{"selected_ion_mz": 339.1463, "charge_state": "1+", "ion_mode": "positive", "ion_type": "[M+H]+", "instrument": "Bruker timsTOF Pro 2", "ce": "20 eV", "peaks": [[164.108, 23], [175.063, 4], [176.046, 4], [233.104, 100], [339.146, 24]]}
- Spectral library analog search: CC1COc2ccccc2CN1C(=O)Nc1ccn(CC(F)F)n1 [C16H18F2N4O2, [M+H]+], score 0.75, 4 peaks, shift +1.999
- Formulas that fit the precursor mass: C15H27FO3S2 (+1.4 ppm), C18H18N4O3 (+3.4 ppm), C9H23N8O2PS (-3.6 ppm); 52 CHNOPSFCl formulas within 10 ppm
- Proposed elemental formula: C18H18N4O3
- Give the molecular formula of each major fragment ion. 233.104 C11H13N4O2+, 176.046 C8H6N3O2+, 164.108 C10H14NO+
- Structure, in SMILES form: CC1COc2ccccc2CN1C(=O)c1cnc2c(cnn2C)c1O
- What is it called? 1-methyl-5-(3-methyl-2,3,4,5-tetrahydro-1,4-benzoxazepine-4-carbonyl)-1H-pyrazolo[3,4-b]pyridin-4-ol
